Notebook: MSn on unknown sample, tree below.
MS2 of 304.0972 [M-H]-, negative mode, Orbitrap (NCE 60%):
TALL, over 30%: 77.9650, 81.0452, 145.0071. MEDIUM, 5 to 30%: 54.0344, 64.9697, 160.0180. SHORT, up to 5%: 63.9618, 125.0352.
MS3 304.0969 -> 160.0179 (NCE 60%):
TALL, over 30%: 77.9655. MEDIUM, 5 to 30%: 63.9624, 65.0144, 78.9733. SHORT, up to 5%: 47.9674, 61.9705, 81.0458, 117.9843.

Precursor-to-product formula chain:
C11H18N3O5S- -(C7H12O3)-> C4H6N3O2S-
Formula: C11H19N3O5S
Smiles: CC(C)C(C)(O)CNS(=O)(=O)c1cnn(CC(=O)O)c1
